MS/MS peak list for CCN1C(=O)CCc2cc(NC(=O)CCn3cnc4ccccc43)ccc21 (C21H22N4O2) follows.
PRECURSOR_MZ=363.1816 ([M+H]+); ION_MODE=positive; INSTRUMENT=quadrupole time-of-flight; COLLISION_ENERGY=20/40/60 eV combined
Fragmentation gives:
363.1836 100
189.1032 45
203.1187 17
161.0717 13
245.1292 12
119.0619 12
133.0770 10
161.1079 6
175.0873 6
189.0665 4
191.1185 3
217.0975 3
CCS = 199.6
